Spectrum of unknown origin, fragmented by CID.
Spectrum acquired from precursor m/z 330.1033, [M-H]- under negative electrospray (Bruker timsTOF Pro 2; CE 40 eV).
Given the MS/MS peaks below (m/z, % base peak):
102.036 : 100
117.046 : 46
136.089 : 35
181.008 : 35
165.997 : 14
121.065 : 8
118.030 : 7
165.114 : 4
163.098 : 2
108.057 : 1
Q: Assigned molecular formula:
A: C15H17N5O2S
Q: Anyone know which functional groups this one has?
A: nitrile; sulfonamide; benzene ring; piperidine
Q: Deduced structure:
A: Cc1nc(C2CCN(S(=O)(=O)c3ccccc3C#N)CC2)n[nH]1
